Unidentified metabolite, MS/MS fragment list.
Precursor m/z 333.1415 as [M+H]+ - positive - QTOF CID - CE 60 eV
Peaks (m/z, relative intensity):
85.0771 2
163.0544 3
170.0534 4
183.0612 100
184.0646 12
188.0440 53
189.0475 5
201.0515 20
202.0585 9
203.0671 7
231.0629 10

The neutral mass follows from [M+H]+ as 333.1415 - 1.0073 = 332.1342 Da.
The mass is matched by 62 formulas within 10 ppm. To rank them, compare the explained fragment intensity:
C13H16N8O3 -0.9 ppm, 100%
C18H18F2N2O2 +1.8 ppm, 100%
C18H21FN2OS -4.9 ppm, 100%
C15H25ClN2O2S +5.1 ppm, 96%
C13H16N8O3 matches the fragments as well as C18H18F2N2O2; still, the formula is C18H18F2N2O2 (+1.8 ppm, RDBE 10).
Fragment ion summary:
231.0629 C14H9F2O+, loss of C4H10N2O
203.0671 C13H9F2+, loss of C5H10N2O2
201.0515 C13H7F2+, loss of C5H12N2O2
188.0440 C12H6F2+, loss of C6H13N2O2
Observed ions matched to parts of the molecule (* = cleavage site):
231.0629 *C(=O)c1ccc(-c2ccc(F)cc2C)c(F)c1
203.0671 *c1ccc(-c2ccc(F)cc2C)c(F)c1
201.0515 *c1ccc(-c2ccc(F)cc2C)c(F)c1
188.0440 *c1ccc(-c2ccc(F)cc2*)c(F)c1
Match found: C18H18F2N2O2 / c1(C)cc(F)ccc1-c1ccc(C(=O)NCCNC(C)=O)cc1F
Exact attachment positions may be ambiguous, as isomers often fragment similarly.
